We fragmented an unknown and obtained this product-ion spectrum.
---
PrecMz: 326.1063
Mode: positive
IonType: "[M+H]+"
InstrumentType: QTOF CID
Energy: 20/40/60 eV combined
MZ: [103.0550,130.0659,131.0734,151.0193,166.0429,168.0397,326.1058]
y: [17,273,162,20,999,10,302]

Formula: C18H16ClN3O
Name: 2-[(4-chloro-2,3-dihydro-1H-indol-1-yl)methyl]-3-methyl-3,4-dihydroquinazolin-4-one
Smiles: c1cccc2c(=O)n(C)c(CN3CCc4c(Cl)cccc43)nc12
